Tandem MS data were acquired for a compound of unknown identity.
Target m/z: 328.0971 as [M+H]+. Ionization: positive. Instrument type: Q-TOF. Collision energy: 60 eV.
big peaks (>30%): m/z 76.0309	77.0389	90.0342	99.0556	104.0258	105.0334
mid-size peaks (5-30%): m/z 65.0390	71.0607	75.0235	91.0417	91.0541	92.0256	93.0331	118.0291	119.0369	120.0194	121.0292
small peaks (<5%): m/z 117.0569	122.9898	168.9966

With [M+H]+ as the ion type, we get M = 328.0971 - 1.0073 = 327.0898.
Elemental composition C13H17N3O5S (+2.8 ppm, RDBE 7), picked from 67 formulas within 10 ppm.
Annotated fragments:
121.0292 C7H5O2+, loss of C6H13N3O3S
118.0291 C7H4NO+, loss of C6H14N2O4S
105.0334 C7H5O+, loss of C6H13N3O4S; benzoyl
99.0556 C4H7N2O+, loss of C9H11NO4S
91.0417 C6H5N+, loss of C7H13N2O5S
90.0342 C6H4N+, loss of C7H14N2O5S
77.0389 C6H5+, loss of C7H13N3O5S; phenyl
76.0309 C6H4+, loss of C7H14N3O5S
71.0607 C3H7N2+, loss of C10H11NO5S
Solution: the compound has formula C13H17N3O5S and SMILES CCONC(=O)c1cccc(S(=O)(=O)N2CCNC(=O)C2)c1.
